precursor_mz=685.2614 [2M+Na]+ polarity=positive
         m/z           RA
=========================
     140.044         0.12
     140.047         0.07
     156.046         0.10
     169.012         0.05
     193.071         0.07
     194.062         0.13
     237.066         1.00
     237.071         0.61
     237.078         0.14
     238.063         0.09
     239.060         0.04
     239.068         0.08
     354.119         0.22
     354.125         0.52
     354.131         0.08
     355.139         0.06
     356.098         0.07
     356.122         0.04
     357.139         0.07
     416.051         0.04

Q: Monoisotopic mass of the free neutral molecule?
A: 331.1354
Q: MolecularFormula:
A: C17H21N3O2S
Q: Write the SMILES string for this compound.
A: Cc1ccccc1-c1nnc(SCC(=O)NC2CCCCC2)o1
Q: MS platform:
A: Bruker timsTOF Pro 2
Q: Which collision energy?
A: 60 eV
Q: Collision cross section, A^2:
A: 262.2
